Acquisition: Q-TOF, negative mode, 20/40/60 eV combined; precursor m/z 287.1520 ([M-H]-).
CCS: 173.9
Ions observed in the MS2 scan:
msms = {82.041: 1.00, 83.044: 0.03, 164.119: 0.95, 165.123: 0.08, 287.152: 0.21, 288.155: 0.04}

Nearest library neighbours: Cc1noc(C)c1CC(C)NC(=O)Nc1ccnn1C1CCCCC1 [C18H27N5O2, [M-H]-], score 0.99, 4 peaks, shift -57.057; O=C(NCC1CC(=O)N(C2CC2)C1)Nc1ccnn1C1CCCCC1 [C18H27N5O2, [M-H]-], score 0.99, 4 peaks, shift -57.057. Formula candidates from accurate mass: C12H21FN4O3 (-1.7 ppm), C15H20N4O2 (+2.3 ppm), C13H25N2O3P (-3.5 ppm), C9H22F2N4O4 (-5.7 ppm); 15 CHNOPSFCl formulas within 10 ppm. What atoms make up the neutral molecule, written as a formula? C15H20N4O2. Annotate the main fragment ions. 164.119 C9H14N3-; 82.041 C3H4N3-. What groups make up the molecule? urea, furan, pyrazole. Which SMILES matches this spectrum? O=C(NCc1ccoc1)Nc1ccnn1C1CCCCC1.
